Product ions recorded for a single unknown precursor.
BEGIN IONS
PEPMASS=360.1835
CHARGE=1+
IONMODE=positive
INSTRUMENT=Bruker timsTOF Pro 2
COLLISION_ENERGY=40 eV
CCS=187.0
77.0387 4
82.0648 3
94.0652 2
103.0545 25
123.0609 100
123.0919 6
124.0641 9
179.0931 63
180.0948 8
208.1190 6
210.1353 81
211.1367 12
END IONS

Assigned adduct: [M+H]+. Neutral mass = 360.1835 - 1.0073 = 359.1762 Da.
10 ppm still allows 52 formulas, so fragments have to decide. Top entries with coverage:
C18H22FN5O2 +1.3 ppm, 100%
C15H23F2N5O3 -1.9 ppm, 100%
C13H23ClFN9 +3.7 ppm, 100%
Explained-intensity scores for C18H22FN5O2 and C15H23F2N5O3 are indistinguishable; the molecular formula is C18H22FN5O2 (+1.3 ppm, RDBE 10).
Sub-formulas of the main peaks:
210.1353 C9H16N5O+, loss of C9H7FO
208.1190 C9H14N5O+, loss of C9H9FO
179.0931 C8H11N4O+, loss of C10H12FNO
123.0609 C8H8F+, loss of C10H15N5O2
103.0545 C8H7+, loss of C10H16FN5O2
77.0387 C6H5+, loss of C12H18FN5O2; phenyl
The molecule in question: 3-{1-[2-(2-fluorophenyl)propanoyl]piperidin-4-yl}-N-methyl-1H-1,2,4-triazole-5-carboxamide (C18H22FN5O2), SMILES CNC(=O)c1nc(C2CCN(C(=O)C(C)c3ccccc3F)CC2)n[nH]1.
Be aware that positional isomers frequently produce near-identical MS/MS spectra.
